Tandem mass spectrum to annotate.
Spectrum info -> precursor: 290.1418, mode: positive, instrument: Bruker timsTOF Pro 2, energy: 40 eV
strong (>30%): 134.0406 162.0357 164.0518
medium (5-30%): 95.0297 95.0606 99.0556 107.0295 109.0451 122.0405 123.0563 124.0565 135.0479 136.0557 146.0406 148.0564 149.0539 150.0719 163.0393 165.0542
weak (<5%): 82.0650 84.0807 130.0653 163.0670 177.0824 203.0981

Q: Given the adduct [M+H]+, what is the neutral mass? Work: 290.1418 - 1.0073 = 289.1345 Da.
Mass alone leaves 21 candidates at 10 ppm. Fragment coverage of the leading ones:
C13H23NO4S -0.9 ppm, 49%
C6H18ClF2N9 +1.2 ppm, 66%
C11H17F2N5O2 -1.8 ppm, 63%
C14H16FN5O +2.2 ppm, 94%
Since C14H16FN5O explains more fragment intensity than any rival, it was chosen (+2.2 ppm, RDBE 9).
My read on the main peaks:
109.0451 C7H6F+, loss of C7H11N5O; fluorobenzyl
99.0556 C4H7N2O+, loss of C10H10FN3
95.0606 C5H7N2+, loss of C9H10FN3O
95.0297 C6H4F+, loss of C8H13N5O
84.0807 C5H10N+, loss of C9H7FN4O
Identified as 1-(4-fluorophenyl)-N-methyl-N-(pyrrolidin-3-yl)-1H-1,2,3-triazole-4-carboxamide (C14H16FN5O); SMILES: CN(C(=O)c1cn(-c2ccc(F)cc2)nn1)C1CCNC1
